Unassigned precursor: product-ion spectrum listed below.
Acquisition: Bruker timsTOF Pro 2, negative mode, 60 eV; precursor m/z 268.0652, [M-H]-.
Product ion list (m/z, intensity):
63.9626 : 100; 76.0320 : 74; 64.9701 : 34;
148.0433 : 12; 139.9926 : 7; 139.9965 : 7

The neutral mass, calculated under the [M-H]- assumption, is 268.0652 + 1.0073 = 269.0725 Da.
Filtering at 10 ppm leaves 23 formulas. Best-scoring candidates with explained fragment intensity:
C12H15NO4S +1.1 ppm, 97%
C9H16FNO5S -3.1 ppm, 97%
C7H16ClN5O2S +4.3 ppm, 97%
Tie-break: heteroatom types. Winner C12H15NO4S (+1.1 ppm, RDBE 6); runner-up C9H16FNO5S needs more element kinds.
Subformula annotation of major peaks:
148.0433 C5H10NO2S-, loss of C7H4O2
139.9926 C6H4O2S-, loss of C6H10NO2
76.0320 C6H4-, loss of C6H10NO4S
64.9701 HO2S-, loss of C12H13NO2
63.9626 O2S-, loss of C12H14NO2
On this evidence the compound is 4-(piperidine-1-sulfonyl)benzoic acid (C12H15NO4S), SMILES O=C(O)c1ccc(S(=O)(=O)N2CCCCC2)cc1.
